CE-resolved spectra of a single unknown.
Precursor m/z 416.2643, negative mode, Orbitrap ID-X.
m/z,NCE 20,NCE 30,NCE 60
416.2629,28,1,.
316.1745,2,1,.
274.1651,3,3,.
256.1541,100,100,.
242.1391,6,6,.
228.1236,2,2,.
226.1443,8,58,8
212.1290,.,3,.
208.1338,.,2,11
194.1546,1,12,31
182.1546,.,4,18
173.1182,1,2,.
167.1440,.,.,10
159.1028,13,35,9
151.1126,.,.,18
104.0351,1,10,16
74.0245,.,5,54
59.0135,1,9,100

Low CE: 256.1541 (C13H22NO4-) most intense. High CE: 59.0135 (C2H3O2-) most intense.
Q: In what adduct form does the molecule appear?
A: [M-H]-
Q: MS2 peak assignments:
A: 256.1541 C13H22NO4-; 226.1443 C12H20NO3-; 208.1338 C12H18NO2-; 194.1546 C12H20NO-; 182.1546 C11H20NO-; 159.1028 C8H15O3-; 151.1126 C10H15O-; 104.0351 C3H6NO3-
Q: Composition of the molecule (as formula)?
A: C21H39NO7
Q: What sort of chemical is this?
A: Organic acids and derivatives > Carboxylic acids and derivatives > Amino acids, peptides, and analogues
Q: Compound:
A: 3-hydroxy-2-[[3-(3-hydroxy-6-methylheptanoyl)oxy-8-methylnonanoyl]amino]propanoic acid
Q: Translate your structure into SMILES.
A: CC(C)CCCCC(CC(=O)NC(CO)C(=O)O)OC(=O)CC(O)CCC(C)C
